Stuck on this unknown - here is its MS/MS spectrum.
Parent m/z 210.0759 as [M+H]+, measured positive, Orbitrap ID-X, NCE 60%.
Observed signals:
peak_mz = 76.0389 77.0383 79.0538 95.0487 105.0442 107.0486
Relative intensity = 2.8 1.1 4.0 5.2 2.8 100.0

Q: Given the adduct [M+H]+, what is the neutral mass? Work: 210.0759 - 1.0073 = 209.0686 Da.
Of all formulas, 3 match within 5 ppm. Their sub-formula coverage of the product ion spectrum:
C8H13F2NOS +0.2 ppm, 8%
C10H11NO4 -0.9 ppm, 98%
C5H12ClN5O2 +3.2 ppm, 2%
C8H13F2NOS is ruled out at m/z 76.0389, a fragment that C10H11NO4 explains as C2H6NO2+.
In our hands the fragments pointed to C10H11NO4: -0.9 ppm, RDBE 6.
Interpretation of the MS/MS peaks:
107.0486 C7H7O+, loss of C3H5NO3; hydroxybenzyl
95.0487 C6H7O+, loss of C4H5NO3
79.0538 C6H7+, loss of C4H5NO4
The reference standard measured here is 4-Hydroxyphenylacetylglycine, C10H11NO4, O=C(O)CNC(=O)Cc1ccc(O)cc1.
